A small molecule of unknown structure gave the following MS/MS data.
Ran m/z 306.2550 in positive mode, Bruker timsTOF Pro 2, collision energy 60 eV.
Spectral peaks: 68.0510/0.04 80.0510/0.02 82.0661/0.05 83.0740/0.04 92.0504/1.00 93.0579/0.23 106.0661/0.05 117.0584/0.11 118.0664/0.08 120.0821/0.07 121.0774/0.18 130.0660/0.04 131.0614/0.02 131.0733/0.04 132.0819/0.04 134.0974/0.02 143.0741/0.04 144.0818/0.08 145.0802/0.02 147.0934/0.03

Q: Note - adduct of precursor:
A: [M+H]+
Q: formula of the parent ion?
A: C18H32N3O+
Q: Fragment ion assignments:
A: 144.0818 C10H10N+; 121.0774 C7H9N2+; 117.0584 C8H7N+; 93.0579 C6H7N+; 92.0504 C6H6N+
Q: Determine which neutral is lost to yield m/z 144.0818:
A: C8H22N2O
Q: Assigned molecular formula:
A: C18H31N3O
Q: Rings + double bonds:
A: 5
Q: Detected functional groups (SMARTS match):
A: methoxy; secondary amine; tertiary amine; pyridine; piperidine
Q: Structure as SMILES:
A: CCC(CC)(CNC1CCN(Cc2ccccn2)CC1)OC
